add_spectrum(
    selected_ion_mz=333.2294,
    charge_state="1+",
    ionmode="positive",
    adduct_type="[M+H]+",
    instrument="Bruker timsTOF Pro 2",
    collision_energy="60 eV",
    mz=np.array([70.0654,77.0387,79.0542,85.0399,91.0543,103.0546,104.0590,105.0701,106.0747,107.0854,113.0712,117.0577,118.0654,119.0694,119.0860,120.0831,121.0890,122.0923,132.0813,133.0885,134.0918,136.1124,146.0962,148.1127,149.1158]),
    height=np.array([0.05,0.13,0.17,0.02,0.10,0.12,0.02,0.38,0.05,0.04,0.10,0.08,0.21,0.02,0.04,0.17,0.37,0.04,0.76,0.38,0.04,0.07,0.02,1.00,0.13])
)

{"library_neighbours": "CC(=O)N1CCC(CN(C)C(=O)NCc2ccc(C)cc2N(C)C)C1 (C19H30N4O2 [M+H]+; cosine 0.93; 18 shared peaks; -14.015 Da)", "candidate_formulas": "C16H33N2O3P (-2.3 ppm), C18H28N4O2 (+2.7 ppm), C18H36OS2 (+4.1 ppm), C11H25FN10O (+7.3 ppm); 14 CHNOPSFCl formulas within 10 ppm", "formula": "C18H28N4O2", "fragments": "148.1127 C10H14N+, 132.0813 C9H10N+, 121.0890 C8H11N+, 120.0831 C8H10N+, 118.0654 C8H8N+, 105.0701 C8H9+, 103.0546 C8H7+, 77.0387 C6H5+", "rdbe": "7", "groups": "amide; aniline nitrogen; urea; benzene ring; pyrrolidine", "smiles": "c1(CNC(=O)NC2CCN(C(=O)CC)C2)ccc(C)cc1N(C)C"}
